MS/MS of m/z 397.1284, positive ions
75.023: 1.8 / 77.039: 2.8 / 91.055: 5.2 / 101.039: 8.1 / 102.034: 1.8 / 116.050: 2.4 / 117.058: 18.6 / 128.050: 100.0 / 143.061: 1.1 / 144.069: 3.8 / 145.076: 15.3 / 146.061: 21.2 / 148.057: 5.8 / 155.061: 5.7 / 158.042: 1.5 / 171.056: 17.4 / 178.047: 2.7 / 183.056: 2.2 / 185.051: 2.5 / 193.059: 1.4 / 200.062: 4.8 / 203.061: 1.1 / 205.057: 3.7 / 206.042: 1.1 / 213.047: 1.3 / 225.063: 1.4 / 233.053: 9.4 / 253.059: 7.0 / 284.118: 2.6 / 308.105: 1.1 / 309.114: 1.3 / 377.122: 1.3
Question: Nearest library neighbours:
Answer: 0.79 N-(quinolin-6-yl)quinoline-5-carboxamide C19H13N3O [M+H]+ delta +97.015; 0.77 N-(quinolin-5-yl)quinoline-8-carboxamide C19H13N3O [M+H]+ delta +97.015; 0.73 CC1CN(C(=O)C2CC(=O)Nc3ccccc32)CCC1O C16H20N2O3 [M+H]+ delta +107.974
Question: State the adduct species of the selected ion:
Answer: [M+H]+
Question: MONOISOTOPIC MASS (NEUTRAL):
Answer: 396.1198
Question: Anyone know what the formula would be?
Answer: C21H15F3N4O
Question: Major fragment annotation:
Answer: 253.059 C12H8F3N2O+, 233.053 C12H7F2N2O+, 171.056 C10H7N2O+, 145.076 C9H9N2+, 128.050 C9H6N+
Question: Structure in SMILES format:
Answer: Cc1ccccc1-n1ncc(C(=O)Nc2ccc3ncccc3c2)c1C(F)(F)F
Question: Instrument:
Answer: Bruker timsTOF Pro 2
Question: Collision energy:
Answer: 60 eV
Question: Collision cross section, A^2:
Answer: 196.1
